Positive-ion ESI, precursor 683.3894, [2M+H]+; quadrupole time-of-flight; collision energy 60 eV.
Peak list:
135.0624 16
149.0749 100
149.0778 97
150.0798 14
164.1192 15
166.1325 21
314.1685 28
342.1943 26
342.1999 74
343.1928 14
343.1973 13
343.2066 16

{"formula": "C20H24FN3O", "smiles": "O=C(N1CCC(Cc2cnn(C)c2)C1)C1(c2cccc(F)c2)CCC1"}
